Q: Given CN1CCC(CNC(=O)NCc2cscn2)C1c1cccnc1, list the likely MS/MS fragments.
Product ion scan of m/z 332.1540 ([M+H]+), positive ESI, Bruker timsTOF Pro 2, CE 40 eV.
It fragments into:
m/z,Intensität,Zuordnung
96.0813,0.138,C6H10N+
98.0067,0.186,C4H4NS+
132.0819,0.288,C9H10N+
144.0821,0.274,C10H10N+
161.0719,0.911,C9H9N2O+
175.0875,0.313,C10H11N2O+
175.1245,0.380,
218.1297,1.000,C12H16N3O+
